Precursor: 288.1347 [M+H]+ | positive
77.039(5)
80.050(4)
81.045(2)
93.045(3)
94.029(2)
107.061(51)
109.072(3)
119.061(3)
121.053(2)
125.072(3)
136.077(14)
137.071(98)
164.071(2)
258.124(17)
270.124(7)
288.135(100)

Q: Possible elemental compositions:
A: C15H17N3O3 (+1.5 ppm), C10H20F3N3OS (-1.7 ppm), C13H22NO4P (-4.3 ppm), C9H22ClN3O5 (+9.1 ppm); 28 CHNOPSFCl formulas within 10 ppm
Q: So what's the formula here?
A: C15H17N3O3
Q: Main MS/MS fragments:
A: 270.124 C15H16N3O2+, 258.124 C14H16N3O2+, 137.071 C7H9N2O+, 136.077 C8H10NO+, 125.072 C6H9N2O+, 107.061 C6H7N2+, 80.050 C5H6N+, 77.039 C6H5+
Q: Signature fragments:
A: 77.039 = phenyl
Q: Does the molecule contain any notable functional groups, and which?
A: amide; methoxy; benzene ring; pyrazole
Q: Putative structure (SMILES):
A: COc1ccc(NC(=O)Cn2cc3c(n2)CCOC3)cc1
Q: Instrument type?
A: Bruker timsTOF Pro 2
Q: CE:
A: 20/40/60 eV combined
Q: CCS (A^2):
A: 170.8
